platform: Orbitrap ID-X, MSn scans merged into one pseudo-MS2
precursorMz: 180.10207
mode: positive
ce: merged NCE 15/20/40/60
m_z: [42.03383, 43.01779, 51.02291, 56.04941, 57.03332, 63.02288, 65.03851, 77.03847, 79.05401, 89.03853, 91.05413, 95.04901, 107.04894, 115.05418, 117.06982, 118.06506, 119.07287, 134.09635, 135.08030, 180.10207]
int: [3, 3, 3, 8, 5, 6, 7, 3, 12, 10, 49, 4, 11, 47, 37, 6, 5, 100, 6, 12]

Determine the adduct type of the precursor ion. [M+H]+. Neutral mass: 179.0946. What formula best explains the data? C10H13NO2. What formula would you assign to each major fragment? 134.09635 C9H12N+; 117.06982 C9H9+; 115.05418 C9H7+; 91.05413 C7H7+; 79.05401 C6H7+. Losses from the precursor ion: CH2O2 (formic acid (or H2O + CO)) to 134.09635. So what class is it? Phenylpropanoic acids. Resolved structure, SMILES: CC(c1ccccc1)C(N)C(=O)O.
